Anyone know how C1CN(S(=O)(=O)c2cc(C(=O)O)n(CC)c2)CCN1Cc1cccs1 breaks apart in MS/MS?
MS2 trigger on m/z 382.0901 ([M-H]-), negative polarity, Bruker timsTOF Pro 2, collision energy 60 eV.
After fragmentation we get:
faint (below 5%): 65.027. moderate (5-30%): 310.070. intense (above 30% of base peak): 128.989,81.022.
